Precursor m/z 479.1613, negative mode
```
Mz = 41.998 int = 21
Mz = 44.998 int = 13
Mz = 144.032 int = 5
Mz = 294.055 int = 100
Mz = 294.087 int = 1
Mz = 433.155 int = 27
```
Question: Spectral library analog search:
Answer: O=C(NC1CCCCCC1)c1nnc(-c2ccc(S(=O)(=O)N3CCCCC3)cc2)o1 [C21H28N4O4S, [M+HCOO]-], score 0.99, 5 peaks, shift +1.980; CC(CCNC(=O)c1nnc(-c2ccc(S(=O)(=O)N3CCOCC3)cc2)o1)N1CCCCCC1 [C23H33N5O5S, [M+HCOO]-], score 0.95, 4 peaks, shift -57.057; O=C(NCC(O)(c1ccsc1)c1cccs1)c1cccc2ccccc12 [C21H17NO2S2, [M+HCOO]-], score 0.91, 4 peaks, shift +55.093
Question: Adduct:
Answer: [M+HCOO]-
Question: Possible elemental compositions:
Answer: C20H26N4O5S (+1.6 ppm), C18H33Cl2FO6 (-1.7 ppm), C18H28F5O4P (-3.3 ppm), C15H33Cl2N4O4P (+3.3 ppm); 100 CHNOPSFCl formulas within 5 ppm
Question: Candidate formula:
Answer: C20H26N4O5S
Question: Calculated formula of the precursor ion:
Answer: C21H27N4O7S-
Question: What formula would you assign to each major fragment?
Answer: 433.155 C20H25N4O5S-, 294.055 C12H12N3O4S-, 41.998 CNO-
Question: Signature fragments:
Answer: 41.998 = cyanate
Question: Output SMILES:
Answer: C1COCCN1S(=O)(=O)c1ccc(-c2nnc(C(=O)NC3CCC(C)CC3)o2)cc1
Question: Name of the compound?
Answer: N-(4-METHYLCYCLOHEXYL)-5-[4-(MORPHOLINE-4-SULFONYL)PHENYL]-1,3,4-OXADIAZOLE-2-CARBOXAMIDE
Question: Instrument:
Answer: Orbitrap ID-X
Question: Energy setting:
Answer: merged NCE 15/20/60
